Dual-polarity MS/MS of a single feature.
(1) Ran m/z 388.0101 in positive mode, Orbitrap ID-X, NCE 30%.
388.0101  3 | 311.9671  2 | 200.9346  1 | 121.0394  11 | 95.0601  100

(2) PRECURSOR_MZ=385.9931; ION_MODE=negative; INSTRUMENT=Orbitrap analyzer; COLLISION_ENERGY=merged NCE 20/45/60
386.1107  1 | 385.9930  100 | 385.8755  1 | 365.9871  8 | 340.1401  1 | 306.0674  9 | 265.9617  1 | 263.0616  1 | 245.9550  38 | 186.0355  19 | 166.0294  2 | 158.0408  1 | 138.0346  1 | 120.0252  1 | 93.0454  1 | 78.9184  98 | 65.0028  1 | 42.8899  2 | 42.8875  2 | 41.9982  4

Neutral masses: 387.0028 from 388.0101 as [M+H]+; 387.0004 from 385.9931 as [M-H]-.
{"formula": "C17H11BrFN3O2", "fragments": "from the [M+H]+ precursor, 121.0394 C6H5N2O+; 95.0601 C5H7N2+", "smiles": "O=C(Nc1cccnc1)c1cc(C(=O)c2c(F)cccc2Br)c[nH]1", "name": "ERK5-IN-2"}
